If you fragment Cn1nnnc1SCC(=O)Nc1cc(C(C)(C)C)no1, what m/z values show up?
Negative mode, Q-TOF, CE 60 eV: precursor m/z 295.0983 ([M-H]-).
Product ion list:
# up to 5%
72.9770 [C2HOS-] 73.9719
# 5 to 30%
84.9763 99.9856
# over 30%
115.0083 [C2H3N4S-]
Ion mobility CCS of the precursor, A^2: 171.9
